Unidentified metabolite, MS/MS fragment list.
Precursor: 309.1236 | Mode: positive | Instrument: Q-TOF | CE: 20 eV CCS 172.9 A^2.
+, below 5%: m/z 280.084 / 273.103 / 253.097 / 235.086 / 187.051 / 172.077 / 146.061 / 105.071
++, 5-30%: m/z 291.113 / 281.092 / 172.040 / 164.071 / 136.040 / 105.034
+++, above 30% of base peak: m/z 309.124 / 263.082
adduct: [M+H]+
neutral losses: H2O (water) to 291.113, C2H6O (ethanol) to 263.082
formula: C18H16N2O3
smiles: CCOc1ccccc1NC(=O)c1cc(-c2ccccc2)on1
